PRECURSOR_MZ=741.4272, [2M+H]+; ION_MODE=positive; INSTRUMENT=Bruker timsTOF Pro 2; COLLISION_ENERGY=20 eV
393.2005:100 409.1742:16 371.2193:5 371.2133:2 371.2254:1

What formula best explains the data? C18H30N2O6.
